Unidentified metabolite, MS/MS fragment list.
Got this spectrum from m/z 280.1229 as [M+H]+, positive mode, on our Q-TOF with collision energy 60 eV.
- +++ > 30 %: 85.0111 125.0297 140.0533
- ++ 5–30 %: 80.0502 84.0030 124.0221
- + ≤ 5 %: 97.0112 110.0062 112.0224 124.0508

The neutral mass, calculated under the [M+H]+ assumption, is 280.1229 - 1.0073 = 279.1156 Da.
10 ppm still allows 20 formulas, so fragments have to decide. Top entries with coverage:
C12H17N5OS +0.9 ppm, 100%
C9H18FN5O2S -3.2 ppm, 100%
C10H22N3O2PS -5.1 ppm, 100%
C11H21NO5S +5.7 ppm, 94%
Coverage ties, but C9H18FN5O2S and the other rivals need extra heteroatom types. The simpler C12H17N5OS is right (+0.9 ppm; RDBE 7).
Fragment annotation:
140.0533 C7H10NS+, loss of C5H8N4O
125.0297 C6H7NS+, loss of C6H11N4O
124.0508 C5H6N3O+, loss of C7H12N2S
124.0221 C6H6NS+, loss of C6H12N4O
112.0224 C5H6NS+, loss of C7H12N4O
Fragmentation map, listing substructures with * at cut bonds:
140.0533 *C(C)c1csc(CC)n1
124.0508 *C(=O)Nc1cnn(C)c1
112.0224 *c1csc(CC)n1
Our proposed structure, s1cc(C(C)NC(=O)Nc2cnn(C)c2)nc1CC, matches the formula C12H17N5OS.
Stereochemistry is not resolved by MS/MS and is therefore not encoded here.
